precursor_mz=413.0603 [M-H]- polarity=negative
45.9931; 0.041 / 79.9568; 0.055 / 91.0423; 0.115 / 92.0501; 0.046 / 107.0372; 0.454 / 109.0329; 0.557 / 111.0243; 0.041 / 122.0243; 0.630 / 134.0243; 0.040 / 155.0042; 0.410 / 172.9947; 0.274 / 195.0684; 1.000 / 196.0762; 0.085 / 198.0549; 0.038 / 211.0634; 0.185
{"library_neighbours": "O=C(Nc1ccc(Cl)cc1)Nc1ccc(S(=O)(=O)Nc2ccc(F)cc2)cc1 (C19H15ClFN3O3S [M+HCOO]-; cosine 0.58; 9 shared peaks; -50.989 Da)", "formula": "C20H15FN2O5S", "rdbe": "14", "smiles": "O=C(O)c1ccccc1C(=O)Nc1ccc(S(=O)(=O)Nc2ccc(F)cc2)cc1", "instrument": "Orbitrap ID-X", "collision_energy": "NCE 60"}
